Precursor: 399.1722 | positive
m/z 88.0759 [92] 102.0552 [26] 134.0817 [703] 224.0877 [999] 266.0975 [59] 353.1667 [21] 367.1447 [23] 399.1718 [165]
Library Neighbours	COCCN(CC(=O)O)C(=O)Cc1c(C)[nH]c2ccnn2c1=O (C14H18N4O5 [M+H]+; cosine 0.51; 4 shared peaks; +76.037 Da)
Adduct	[M+H]+
Candidate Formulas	C22H23FN2O4 (+1.9 ppm), C18H32Cl2O5 (+5.6 ppm), C19H27FN2O4S (-6.6 ppm), C18H33ClFO2PS (+9.5 ppm), C16H30O9S (+9.7 ppm); 120 CHNOPSFCl formulas within 10 ppm
Formula	C22H23FN2O4
Smiles	COCC(C)(NC(=O)CCc1c(-c2ccc(F)cc2)[nH]c2ccccc12)C(=O)O
Name	2-{3-[2-(4-fluorophenyl)-1H-indol-3-yl]propanamido}-3-methoxy-2-methylpropanoic acid
Instrument	Bruker timsTOF Pro 2
Collision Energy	20 eV
Ccs	186.6
